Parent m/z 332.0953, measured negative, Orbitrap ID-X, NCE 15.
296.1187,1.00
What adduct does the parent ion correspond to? [M+Cl]-. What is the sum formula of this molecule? C12H19N5O2S. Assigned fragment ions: 296.1187 C12H18N5O2S-. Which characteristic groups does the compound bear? amide, urea, piperazine. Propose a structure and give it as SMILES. CC(C)(C)C(=O)N1CCN(C(=O)Nc2cnns2)CC1.
